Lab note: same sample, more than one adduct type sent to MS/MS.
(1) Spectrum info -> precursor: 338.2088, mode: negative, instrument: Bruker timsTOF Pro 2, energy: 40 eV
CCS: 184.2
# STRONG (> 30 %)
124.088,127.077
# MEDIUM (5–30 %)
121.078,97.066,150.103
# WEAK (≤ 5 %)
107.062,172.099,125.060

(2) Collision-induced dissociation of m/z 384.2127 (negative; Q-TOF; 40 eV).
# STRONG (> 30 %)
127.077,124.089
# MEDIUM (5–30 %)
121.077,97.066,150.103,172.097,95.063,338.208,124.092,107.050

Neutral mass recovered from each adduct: 339.2161 from 338.2088 as [M-H]-; 339.2145 from 384.2127 as [M+HCOO]-.
Elemental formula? C17H29N3O4
Major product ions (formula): from the [M-H]- precursor, 150.103 C8H12N3-, 127.077 C7H11O2-, 124.088 C6H10N3-, 121.078 C7H9N2-, 97.066 C6H9O-
Top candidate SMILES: COCCn1nc(C)c(CNC(=O)C(C)(O)C2CCOCC2)c1C
What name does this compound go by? 2-hydroxy-N-{[1-(2-methoxyethyl)-3,5-dimethyl-1H-pyrazol-4-yl]methyl}-2-(oxan-4-yl)propanamide
